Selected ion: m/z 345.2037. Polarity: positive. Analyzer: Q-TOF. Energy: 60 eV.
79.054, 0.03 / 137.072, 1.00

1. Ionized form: [M+H]+
2. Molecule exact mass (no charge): 344.1961
3. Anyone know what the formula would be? C17H24N6O2
4. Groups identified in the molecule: amide, morpholine, pyrazole, pyrimidine
5. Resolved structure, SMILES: Cc1nn(C)c(C)c1C(=O)N1CCOC(c2ccnc(N(C)C)n2)C1
